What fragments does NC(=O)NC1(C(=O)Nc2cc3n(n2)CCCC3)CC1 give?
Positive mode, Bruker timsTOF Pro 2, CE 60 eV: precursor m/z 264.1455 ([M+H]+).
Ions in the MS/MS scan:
77.039, 0.09 | 80.050, 0.05 | 82.029, 0.05 | 84.056, 0.05 | 94.066, 0.12 | 96.056, 1.00 | 99.056, 0.07 | 106.041, 0.13 | 110.072, 0.08 | 121.076, 0.13 | 122.035, 0.51 | 134.072, 0.10 | 138.103, 0.90 | 148.088, 0.16 | 164.082, 0.10 | 176.118, 0.09
Ion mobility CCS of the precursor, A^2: 162.8
